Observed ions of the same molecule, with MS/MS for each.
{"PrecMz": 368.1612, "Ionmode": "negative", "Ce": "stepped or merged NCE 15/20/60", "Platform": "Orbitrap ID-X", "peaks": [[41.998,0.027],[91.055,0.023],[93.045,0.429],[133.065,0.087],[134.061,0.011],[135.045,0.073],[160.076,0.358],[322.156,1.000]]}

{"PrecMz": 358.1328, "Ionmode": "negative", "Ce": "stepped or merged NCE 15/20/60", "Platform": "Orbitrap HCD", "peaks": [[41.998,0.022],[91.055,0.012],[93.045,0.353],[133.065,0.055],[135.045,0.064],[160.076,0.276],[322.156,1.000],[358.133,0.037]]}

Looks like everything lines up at 323.1630 from 368.1612 as [M+HCOO]-, 323.1634 from 358.1328 as [M+Cl]- neutral.
1. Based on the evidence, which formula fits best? C19H21N3O2
2. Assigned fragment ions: from the [M+HCOO]- precursor, 322.156 C19H20N3O2-; 160.076 C10H10NO-; 133.065 C9H9O-; 93.045 C5H5N2-
3. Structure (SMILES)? Cc1ccc(C(=O)N2CCCC(C(=O)Nc3ccncc3)C2)cc1
